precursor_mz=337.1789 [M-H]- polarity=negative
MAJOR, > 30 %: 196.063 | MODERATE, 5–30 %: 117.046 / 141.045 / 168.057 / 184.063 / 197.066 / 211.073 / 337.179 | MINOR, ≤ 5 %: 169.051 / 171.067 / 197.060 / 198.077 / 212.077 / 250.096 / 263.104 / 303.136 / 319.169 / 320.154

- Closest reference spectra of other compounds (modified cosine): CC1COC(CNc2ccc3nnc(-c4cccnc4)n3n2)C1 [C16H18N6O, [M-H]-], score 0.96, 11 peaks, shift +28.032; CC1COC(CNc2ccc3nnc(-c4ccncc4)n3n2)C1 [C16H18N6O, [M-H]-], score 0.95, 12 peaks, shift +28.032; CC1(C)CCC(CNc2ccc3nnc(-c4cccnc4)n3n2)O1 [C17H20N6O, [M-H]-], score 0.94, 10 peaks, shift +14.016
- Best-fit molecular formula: C18H22N6O
- Seeing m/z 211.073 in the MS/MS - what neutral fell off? C8H14O
- Please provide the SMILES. c1(-c2ccncc2)nnc2ccc(NCC3CCCC(C)(C)O3)nn12
- Instrument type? Bruker timsTOF Pro 2
- CE: 40 eV
- Collision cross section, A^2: 186.5
